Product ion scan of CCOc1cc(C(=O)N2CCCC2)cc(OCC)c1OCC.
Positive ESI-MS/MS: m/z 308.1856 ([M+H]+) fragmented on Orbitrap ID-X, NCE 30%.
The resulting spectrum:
<pre>
(55.0540,0.14) [C4H7+]
(98.0596,1.00) [C5H8NO+]
(209.0811,0.09) [C11H13O4+]
(237.1122,0.28) [C13H17O4+]
(308.1859,0.27) [C17H26NO4+]
</pre>
